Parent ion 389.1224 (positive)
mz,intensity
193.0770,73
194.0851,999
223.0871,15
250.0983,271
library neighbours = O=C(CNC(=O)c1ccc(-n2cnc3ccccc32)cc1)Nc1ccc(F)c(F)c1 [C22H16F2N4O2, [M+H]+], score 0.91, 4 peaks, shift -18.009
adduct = [M+H]+
formula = C19H15F3N4O2
groups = amide, lactam, benzene ring, imidazole, trifluoromethyl
smiles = O=C1CN(C(=O)c2ccc(-n3cnc4ccccc43)cc2)CN1CC(F)(F)F
instrument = Bruker timsTOF Pro 2
collision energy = 60 eV
ccs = 199.4
